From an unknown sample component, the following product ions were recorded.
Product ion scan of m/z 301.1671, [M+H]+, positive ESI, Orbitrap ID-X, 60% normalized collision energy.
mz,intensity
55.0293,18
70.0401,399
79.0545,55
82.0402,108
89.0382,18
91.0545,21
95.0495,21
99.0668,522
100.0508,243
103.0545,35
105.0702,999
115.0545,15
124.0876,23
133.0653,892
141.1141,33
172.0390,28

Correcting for [M+H]+, the parent compound comes out at 301.1671 - 1.0073 = 300.1598 Da.
We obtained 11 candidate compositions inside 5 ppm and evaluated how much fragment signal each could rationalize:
C13H21FN4O3 +0.2 ppm, 99%
C14H25N2O3P -1.5 ppm, 60%
C9H20N10S +1.7 ppm, 65%
C16H20N4O2 +4.0 ppm, 100%
Fragment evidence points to C16H20N4O2; deviation +4.0 ppm, 9 rings plus double bonds.
Explaining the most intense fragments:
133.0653 C9H9O+, loss of C7H12N4O
105.0702 C8H9+, loss of C8H12N4O2
99.0668 C3H7N4+, loss of C13H14O2
82.0402 C3H4N3+, loss of C13H17NO2
70.0401 C2H4N3+, loss of C14H17NO2
Name: N-{[4-(propan-2-yl)-4H-1,2,4-triazol-3-yl]methyl}-3,4-dihydro-2H-1-benzopyran-4-carboxamide; Formula: C16H20N4O2; SMILES: CC(C)n1cnnc1CNC(=O)C1CCOc2ccccc21
Closely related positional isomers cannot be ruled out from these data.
